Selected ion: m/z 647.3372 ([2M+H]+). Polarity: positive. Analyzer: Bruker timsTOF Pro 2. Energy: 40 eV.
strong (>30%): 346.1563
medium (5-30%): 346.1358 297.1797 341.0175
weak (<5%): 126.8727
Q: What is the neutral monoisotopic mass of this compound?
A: 323.1634
Q: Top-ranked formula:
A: C19H21N3O2
Q: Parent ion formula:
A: C38H43N6O4+
